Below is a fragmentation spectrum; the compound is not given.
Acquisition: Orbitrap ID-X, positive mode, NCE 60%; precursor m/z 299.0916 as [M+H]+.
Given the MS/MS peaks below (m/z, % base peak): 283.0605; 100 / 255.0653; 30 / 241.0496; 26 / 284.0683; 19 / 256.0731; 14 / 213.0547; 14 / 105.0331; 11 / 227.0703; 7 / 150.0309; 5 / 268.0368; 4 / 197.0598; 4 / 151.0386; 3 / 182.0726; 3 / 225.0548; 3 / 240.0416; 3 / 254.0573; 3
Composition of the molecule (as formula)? C17H14O5. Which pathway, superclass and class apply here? Shikimates and Phenylpropanoids; Flavonoids; Flavonols. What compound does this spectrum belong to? 5-Hydroxy-3,7-dimethoxyflavone. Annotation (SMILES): COc1cc(O)c2c(=O)c(OC)c(-c3ccccc3)oc2c1.
